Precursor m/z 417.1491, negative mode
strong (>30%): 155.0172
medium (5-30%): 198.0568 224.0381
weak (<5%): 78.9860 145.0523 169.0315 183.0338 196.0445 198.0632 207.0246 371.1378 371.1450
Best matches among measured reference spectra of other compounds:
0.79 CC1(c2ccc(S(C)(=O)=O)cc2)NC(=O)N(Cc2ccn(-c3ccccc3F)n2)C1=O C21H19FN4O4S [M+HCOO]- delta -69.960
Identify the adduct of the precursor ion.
[M+HCOO]-
What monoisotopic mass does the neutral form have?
372.1508
Formula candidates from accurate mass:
C20H24N2O3S (+0.4 ppm), C15H24F4N2O2S (+3.9 ppm), C17H34Cl2S2 (+8.1 ppm); 95 CHNOPSFCl formulas within 10 ppm
Give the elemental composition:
C20H24N2O3S
Output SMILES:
CC(NC(=O)NCC1(c2ccccc2)CC1)c1ccc(S(C)(=O)=O)cc1
Instrument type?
Bruker timsTOF Pro 2
Energy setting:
40 eV
Collision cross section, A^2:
202.7
